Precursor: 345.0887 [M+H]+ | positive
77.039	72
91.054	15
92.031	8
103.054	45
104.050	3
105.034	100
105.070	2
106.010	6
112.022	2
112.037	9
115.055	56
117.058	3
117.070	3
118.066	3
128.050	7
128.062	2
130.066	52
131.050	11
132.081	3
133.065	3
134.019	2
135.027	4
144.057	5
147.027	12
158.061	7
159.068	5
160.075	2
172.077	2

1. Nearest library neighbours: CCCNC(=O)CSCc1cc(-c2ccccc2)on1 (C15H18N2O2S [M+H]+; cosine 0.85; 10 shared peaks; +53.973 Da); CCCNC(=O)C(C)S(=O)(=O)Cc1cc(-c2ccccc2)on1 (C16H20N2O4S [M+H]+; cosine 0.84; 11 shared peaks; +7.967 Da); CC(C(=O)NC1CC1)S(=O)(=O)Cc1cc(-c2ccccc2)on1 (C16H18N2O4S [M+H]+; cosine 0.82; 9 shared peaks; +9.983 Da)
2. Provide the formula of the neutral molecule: C15H15F3N2O2S
3. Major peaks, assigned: 130.066 C9H8N+, 128.050 C9H6N+, 112.037 C3H5F3N+, 92.031 C3H4F2N+, 77.039 C6H5+
4. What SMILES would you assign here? CC(SCc1cc(-c2ccccc2)on1)C(=O)NCC(F)(F)F
5. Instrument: Bruker timsTOF Pro 2
6. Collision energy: 60 eV
7. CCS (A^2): 176.1
